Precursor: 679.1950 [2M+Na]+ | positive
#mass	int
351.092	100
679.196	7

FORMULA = C13H20N4O2S2
PRECURSOR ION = C26H40N8NaO4S4+
INSTRUMENT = Bruker timsTOF Pro 2
COLLISION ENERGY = 20 eV
CCS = 260.1
